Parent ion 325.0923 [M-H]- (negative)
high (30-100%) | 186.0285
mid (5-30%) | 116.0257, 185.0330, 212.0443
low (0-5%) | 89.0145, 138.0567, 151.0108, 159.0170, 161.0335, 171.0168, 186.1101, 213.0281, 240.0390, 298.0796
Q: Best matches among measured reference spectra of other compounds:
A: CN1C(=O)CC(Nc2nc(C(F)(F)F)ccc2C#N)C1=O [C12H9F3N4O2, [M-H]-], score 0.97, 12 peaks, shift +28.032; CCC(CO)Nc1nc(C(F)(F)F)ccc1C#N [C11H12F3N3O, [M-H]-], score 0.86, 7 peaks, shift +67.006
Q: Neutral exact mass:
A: 326.0991
Q: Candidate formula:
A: C14H13F3N4O2
Q: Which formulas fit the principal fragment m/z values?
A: 212.0443 C9H5F3N3-; 186.0285 C7H3F3N3-; 185.0330 C8H4F3N2-; 159.0170 C6H2F3N2-; 116.0257 C6H2N3-
Q: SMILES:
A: CC(C)N1C(=O)CC(Nc2nc(C(F)(F)F)ccc2C#N)C1=O
Q: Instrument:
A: Bruker timsTOF Pro 2
Q: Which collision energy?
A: 40 eV
Q: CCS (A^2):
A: 170.3
